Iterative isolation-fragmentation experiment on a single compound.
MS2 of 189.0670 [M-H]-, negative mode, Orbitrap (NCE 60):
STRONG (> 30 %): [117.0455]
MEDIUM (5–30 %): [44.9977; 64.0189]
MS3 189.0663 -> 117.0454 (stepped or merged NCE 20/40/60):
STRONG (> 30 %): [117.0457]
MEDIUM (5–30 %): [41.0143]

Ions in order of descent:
C10H9N2O2- -(C3H4O2)-> C7H5N2-
FORMULA: C10H10N2O2
SMILES: CC(C(=O)O)n1cnc2ccccc21
